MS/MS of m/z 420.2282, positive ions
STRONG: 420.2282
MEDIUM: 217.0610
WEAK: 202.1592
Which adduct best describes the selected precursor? [M+H]+. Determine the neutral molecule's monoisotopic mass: 419.2209. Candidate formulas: C25H29N3O3 (+0.1 ppm), C21H33F3NO2P (+2.0 ppm), C22H30FN3O4 (-2.7 ppm), C25H32ClF2N (+4.3 ppm); 42 CHNOPSFCl formulas within 5 ppm. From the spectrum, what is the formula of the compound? C25H29N3O3. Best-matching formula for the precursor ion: C25H30N3O3+. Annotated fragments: 217.0610 C11H9N2O3+. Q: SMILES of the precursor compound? Cc1ccc(CC2CCN(C(=O)c3ccc(C4(C)NC(=O)NC4=O)cc3)CC2)cc1C. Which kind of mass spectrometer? Orbitrap ID-X. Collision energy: NCE 20%.
